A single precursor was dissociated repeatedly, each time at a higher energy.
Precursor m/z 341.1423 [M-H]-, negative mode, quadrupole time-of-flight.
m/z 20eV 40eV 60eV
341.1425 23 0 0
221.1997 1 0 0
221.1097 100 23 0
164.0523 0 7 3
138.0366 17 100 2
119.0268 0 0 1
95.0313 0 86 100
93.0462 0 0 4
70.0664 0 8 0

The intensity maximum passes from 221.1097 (C12H14FN2O-) at low energy to 95.0313 (C6H4F-) at high energy.
Write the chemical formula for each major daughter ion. 221.1097 C12H14FN2O-, 138.0366 C7H5FNO-, 95.0313 C6H4F-
What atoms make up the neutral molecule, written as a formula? C18H19FN4O2
Compound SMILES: C(=O)(c1ccc(F)cc1)N1CCCN(C(=O)Nc2ccncc2)CC1
What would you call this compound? 4-(4-fluorobenzoyl)-N-(pyridin-4-yl)-1,4-diazepane-1-carboxamide
